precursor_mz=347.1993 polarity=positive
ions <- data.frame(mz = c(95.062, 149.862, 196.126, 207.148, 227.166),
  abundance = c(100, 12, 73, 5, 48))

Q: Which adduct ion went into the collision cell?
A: [M+H]+
Q: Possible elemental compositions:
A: C17H23FN6O (+0.8 ppm), C13H28F2N2O6 (+1.4 ppm), C22H25F3 (+3.4 ppm), C20H22N6 (+4.1 ppm), C13H29ClF2N4O2 (-7.8 ppm); 37 CHNOPSFCl formulas within 10 ppm
Q: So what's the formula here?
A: C17H23FN6O
Q: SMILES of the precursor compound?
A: CN(CC1CC(F)CN1Cc1ccnn1C)C(=O)Nc1cccnc1
Q: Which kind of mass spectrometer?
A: Bruker timsTOF Pro 2
Q: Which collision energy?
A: 20 eV
Q: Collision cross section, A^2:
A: 257.7
